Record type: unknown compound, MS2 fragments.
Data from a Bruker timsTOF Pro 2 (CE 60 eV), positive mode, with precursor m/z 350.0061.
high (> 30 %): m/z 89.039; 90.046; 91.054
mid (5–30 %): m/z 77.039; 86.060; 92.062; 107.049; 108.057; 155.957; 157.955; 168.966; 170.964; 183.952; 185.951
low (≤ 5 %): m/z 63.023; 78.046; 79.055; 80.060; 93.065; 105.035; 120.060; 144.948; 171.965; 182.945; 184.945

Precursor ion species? [M+H]+
Which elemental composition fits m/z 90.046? C7H6+
Which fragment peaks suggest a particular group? 77.039 = phenyl
What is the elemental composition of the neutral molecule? C12H16BrNO4S
In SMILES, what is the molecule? COc1cc(C)c(Br)cc1S(=O)(=O)N1CCOCC1
